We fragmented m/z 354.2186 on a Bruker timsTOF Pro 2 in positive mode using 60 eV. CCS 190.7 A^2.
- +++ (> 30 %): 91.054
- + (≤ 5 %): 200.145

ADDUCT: [M+H]+
NEUTRAL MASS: 353.2103
FORMULA: C21H27N3O2
FRAGMENTS: 91.054 C7H7+
GROUPS: amide, tertiary amine, benzene ring, piperidine, pyrrolidine
NAME: N-{8-benzyl-8-azabicyclo[3.2.1]octan-3-yl}-5-(propan-2-yl)-1,2-oxazole-3-carboxamide
SMILES: C12CCC(CC(NC(=O)c3cc(C(C)C)on3)C1)N2Cc1ccccc1
